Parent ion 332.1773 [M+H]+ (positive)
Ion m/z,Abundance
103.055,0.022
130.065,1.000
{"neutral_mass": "331.1696", "candidate_formulas": "C18H22FN3O2 (+1.3 ppm), C10H26FN5O4S (+3.2 ppm), C11H19F2N9O (+5.9 ppm); 35 CHNOPSFCl formulas within 10 ppm", "formula": "C18H22FN3O2", "precursor_ion": "C18H23FN3O2+", "fragments": "130.065 C9H8N+", "rdbe": "9", "name": "7-{[(2S,4R)-4-fluoro-2-(morpholine-4-carbonyl)pyrrolidin-1-yl]methyl}-1H-indole", "smiles": "O=C(C1CC(F)CN1Cc1cccc2cc[nH]c12)N1CCOCC1", "instrument": "Bruker timsTOF Pro 2", "collision_energy": "40 eV", "ccs": "173.5"}
